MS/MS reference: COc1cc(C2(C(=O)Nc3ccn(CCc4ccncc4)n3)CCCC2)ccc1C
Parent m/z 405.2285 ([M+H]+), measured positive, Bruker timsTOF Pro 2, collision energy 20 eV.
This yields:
>30%: 106.065 [C7H8N+], 300.171 [C17H22N3O2+]
5-30%: 405.229 [C24H29N4O2+], 189.128 [C13H17O+]
